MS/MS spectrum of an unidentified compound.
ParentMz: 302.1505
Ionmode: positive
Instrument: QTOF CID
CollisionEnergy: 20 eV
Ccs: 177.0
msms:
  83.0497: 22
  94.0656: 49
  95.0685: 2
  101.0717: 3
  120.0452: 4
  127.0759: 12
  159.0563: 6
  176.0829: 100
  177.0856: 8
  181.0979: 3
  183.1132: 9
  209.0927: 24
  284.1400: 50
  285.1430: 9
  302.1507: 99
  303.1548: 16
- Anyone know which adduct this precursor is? [M+H]+
- Neutral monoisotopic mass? 301.1426
- Molecular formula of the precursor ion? C16H20N3O3+
- MS2 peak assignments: 284.1400 C16H18N3O2+; 209.0927 C10H13N2O3+; 183.1132 C9H15N2O2+; 176.0829 C9H10N3O+; 159.0563 C9H7N2O+; 120.0452 C7H6NO+; 94.0656 C6H8N+; 83.0497 C5H7O+
- Propose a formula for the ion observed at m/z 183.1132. C9H15N2O2+
- Which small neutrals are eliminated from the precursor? H2O (water) to 284.1400
- Determine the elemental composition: C16H19N3O3
- rdbe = 9
- What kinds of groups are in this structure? amide, benzene ring
- What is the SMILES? O=C(Cc1noc(CC2CCOCC2)n1)Nc1ccccc1
